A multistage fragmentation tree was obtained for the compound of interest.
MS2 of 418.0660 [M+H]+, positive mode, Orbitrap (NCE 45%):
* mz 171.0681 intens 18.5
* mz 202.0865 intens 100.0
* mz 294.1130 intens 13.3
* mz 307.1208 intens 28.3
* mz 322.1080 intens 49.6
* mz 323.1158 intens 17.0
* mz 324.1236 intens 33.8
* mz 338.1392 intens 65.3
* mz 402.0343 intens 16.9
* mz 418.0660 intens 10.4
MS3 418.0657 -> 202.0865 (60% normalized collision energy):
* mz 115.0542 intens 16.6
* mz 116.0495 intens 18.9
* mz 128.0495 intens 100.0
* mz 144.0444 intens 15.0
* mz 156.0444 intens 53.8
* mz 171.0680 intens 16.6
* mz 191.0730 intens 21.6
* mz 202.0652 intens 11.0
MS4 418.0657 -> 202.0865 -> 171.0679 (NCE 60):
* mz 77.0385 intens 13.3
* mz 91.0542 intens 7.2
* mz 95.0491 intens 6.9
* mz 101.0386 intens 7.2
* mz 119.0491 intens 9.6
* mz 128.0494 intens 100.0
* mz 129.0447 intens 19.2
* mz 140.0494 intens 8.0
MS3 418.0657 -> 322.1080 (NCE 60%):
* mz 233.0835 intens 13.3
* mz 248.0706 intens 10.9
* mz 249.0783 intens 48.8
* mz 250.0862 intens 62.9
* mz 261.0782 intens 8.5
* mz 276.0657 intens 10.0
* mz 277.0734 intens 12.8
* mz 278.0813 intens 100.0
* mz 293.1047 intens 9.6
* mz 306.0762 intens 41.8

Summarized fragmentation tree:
C20H21BrNO4+ -(C8H9BrO2)-> C12H12NO2+ -(CH3O)-> C11H9NO+
C20H21BrNO4+ -(CH5Br)-> C19H16NO4+
- Determine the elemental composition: C20H20BrNO4
- To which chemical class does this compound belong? Isoquinolines and derivatives / Benzylisoquinolines
- Molecular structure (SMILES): COc1cc(Br)c(Cc2nccc3cc(OC)c(OC)cc23)cc1OC
- Give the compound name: 1-(2-bromo-4,5-dimethoxybenzyl)-6,7-dimethoxyisoquinoline
